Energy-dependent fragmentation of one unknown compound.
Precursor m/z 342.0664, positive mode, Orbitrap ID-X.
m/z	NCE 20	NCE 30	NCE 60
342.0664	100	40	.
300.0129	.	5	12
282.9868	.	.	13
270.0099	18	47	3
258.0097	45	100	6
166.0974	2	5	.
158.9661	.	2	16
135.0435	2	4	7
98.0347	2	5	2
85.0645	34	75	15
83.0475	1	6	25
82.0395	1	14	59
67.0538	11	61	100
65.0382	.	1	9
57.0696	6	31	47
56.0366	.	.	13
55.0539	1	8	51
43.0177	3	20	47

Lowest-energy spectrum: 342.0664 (C14H17ClN3O3S+) on top. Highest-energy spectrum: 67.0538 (C5H7+) on top.
Adduct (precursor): [M+H]+
Composition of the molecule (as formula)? C14H16ClN3O3S
Tentative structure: O=S(=O)(Nc1cnn(C2CCOCC2)c1)c1cccc(Cl)c1
